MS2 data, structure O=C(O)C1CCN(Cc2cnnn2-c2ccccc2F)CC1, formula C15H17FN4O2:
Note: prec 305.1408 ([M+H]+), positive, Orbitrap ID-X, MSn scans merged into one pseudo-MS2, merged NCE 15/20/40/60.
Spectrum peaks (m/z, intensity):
**Abundant (>30%)** 142.086
**Less abundant (5-30%)** 277.135; 99.044; 216.102; 53.039; 305.141; 148.056; 44.049; 136.056; 170.096; 81.033; 42.034
